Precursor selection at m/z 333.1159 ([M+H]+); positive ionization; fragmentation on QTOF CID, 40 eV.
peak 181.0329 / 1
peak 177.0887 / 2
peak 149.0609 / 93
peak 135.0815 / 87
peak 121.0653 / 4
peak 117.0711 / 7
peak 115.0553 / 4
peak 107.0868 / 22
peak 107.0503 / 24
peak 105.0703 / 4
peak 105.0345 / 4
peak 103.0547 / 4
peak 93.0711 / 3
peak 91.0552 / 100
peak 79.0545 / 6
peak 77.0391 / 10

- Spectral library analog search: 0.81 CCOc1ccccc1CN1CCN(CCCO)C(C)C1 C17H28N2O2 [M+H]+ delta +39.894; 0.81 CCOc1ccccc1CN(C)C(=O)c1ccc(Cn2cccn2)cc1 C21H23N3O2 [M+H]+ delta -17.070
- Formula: C18H20O4S
- Connectivity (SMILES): CCOc1ccccc1CS(=O)Cc1cccc2c1OCCO2
